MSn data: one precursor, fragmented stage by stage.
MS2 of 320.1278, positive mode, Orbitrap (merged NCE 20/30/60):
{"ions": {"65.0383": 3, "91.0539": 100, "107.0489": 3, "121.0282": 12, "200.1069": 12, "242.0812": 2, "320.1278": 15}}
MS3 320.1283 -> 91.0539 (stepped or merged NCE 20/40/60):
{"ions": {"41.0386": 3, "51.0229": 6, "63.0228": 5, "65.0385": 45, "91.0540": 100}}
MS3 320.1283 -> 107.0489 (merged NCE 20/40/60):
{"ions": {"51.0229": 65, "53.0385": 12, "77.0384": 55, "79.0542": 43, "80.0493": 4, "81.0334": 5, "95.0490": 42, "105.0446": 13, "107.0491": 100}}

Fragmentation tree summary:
C20H18NO3+ -(C13H11NO3)-> C7H7+
C20H18NO3+ -(C13H11NO2)-> C7H7O+
Adduct	[M+H]+
Formula	C20H17NO3
Smiles	O=C(Nc1ccc(O)cc1)c1ccccc1OCc1ccccc1
